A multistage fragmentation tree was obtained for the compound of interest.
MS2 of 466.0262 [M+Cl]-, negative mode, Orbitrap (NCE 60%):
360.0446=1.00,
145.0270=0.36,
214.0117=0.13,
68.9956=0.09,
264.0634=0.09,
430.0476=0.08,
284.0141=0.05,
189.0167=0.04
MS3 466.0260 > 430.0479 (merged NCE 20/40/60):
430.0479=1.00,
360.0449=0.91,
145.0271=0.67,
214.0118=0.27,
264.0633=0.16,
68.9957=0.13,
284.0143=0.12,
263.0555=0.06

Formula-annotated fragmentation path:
C17H10ClF9NO2- -(ClH)-> C17H9F9NO2-
1. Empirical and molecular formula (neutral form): C17H10F9NO2
2. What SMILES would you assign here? O=C(Nc1ccc(C(O)(C(F)(F)F)C(F)(F)F)cc1)c1ccc(C(F)(F)F)cc1
